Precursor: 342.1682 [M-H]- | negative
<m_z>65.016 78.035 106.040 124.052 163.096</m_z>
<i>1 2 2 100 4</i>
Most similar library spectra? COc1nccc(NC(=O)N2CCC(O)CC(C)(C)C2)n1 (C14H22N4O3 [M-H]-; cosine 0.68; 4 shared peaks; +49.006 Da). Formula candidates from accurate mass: C16H21N7O2 (-0.6 ppm), C13H30FN3O2S2 (-2.5 ppm), C10H23F2N7O4 (-7.2 ppm), C18H27F2NOS (-7.8 ppm); 38 CHNOPSFCl formulas within 10 ppm. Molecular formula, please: C16H21N7O2. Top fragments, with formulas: 124.052 C5H6N3O-. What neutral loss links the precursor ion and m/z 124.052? C11H14N4O. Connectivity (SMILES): Cc1cc(C(=O)NCCC(=O)N2CCN(c3ncccn3)CC2)[nH]n1. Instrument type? Bruker timsTOF Pro 2. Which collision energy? 40 eV. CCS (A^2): 182.0.
